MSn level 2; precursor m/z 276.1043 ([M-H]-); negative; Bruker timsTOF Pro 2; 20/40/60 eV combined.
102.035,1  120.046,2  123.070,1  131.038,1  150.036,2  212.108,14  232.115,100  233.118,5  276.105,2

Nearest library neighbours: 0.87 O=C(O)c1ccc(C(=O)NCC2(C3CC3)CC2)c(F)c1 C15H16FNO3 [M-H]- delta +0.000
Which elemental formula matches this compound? C15H16FNO3
Elemental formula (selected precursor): C15H15FNO3-
Which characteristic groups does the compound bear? carboxylic acid, amide, benzene ring, aryl fluoride
Q: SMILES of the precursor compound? O=C(O)Cc1ccc(NC(=O)C2CC=CCC2)cc1F
